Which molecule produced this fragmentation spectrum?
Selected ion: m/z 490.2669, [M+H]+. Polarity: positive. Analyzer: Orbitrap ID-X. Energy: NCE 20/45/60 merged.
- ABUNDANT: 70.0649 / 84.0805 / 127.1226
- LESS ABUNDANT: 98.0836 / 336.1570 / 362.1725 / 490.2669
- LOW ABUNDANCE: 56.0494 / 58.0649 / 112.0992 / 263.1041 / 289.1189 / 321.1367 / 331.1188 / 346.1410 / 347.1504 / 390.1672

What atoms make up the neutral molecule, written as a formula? C25H31N9O2. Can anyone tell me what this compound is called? golidocitinib. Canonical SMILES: COc1nn(C)cc1Nc1nccc(-c2c[nH]c3c(NC(=O)C(C)N4CCN(C)CC4)cccc23)n1.
